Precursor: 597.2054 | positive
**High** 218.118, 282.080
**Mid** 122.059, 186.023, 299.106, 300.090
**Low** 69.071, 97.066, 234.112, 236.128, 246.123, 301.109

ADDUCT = [2M+H]+
FORMULA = C13H18N2O4S
SMILES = O=S(N)(=O)c1ccc(OC)c(NC(=O)C2CCCC2)c1
INSTRUMENT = Bruker timsTOF Pro 2
COLLISION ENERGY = 40 eV
CCS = 230.4
